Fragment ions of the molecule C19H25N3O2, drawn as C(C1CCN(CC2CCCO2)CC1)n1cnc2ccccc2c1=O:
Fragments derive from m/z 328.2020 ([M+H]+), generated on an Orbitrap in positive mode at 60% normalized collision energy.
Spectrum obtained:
- tall: 43.0177 [C2H3O+] / 98.0961 [C6H12N+] / 182.1541 [C11H20NO+]
- medium: 57.0696 [C4H9+] / 67.0539 [C5H7+] / 79.0539 [C6H7+] / 81.0695 [C6H9+] / 85.0645 [C5H9O+] / 110.0962 [C7H12N+] / 147.0551 [C8H7N2O+] / 180.1385 [C11H18NO+]
- short: 44.0493 [C2H6N+] / 55.0540 [C4H7+] / 70.0648 [C4H8N+] / 96.0805 [C6H10N+] / 108.0805 [C7H10N+] / 129.0445 [C8H5N2+] / 136.1120 [C9H14N+] / 159.0551 [C9H7N2O+] / 213.1027 [C13H13N2O+]
